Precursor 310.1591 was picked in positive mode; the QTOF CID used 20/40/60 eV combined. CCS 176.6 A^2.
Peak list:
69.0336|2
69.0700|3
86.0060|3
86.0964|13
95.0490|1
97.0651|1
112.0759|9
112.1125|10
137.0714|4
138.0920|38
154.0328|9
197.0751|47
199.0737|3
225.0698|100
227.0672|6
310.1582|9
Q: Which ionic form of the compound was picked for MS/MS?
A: [M+H]+
Q: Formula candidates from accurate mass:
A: C13H17F2N7 (+1.5 ppm), C15H23N3O2S (+2.3 ppm), C12H21F6NO (-2.9 ppm), C20H20FNO (-3.5 ppm), C12H27N3O2S2 (-8.6 ppm); 25 CHNOPSFCl formulas within 10 ppm
Q: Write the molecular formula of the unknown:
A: C15H23N3O2S
Q: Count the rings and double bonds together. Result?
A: 6
Q: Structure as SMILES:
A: CCCc1cc(O)nc(SC(C)C(=O)NC2CCCC2)n1
